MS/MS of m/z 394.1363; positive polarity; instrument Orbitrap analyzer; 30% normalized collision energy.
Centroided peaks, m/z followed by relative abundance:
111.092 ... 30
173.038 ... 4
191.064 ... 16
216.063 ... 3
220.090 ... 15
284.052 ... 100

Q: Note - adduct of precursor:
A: [M+H]+
Q: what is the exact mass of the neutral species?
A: 393.1293
Q: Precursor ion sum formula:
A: C17H24N5O2S2+
Q: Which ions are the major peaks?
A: 284.052 C11H14N3O2S2+; 191.064 C10H11N2S+; 111.092 C6H11N2+
Q: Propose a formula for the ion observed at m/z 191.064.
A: C10H11N2S+
Q: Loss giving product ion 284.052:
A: C6H10N2
Q: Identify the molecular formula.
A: C17H23N5O2S2
Q: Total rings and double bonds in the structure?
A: 9
Q: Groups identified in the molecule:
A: sulfonamide, thiophene, pyrazole
Q: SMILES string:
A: Cn1nc(C)c(S(=O)(=O)NCCn2nc(C)c(-c3ccsc3)c2C)c1C
